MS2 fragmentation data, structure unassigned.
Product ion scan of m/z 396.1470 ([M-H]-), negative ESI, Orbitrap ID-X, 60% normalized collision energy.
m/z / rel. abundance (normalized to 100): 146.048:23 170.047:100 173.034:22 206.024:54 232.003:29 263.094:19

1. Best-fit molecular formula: C22H24ClN3O2
2. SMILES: c1ccc(NC(=O)CCc2nc3cc(Cl)ccc3n(CC(C)C)c2=O)cc1C
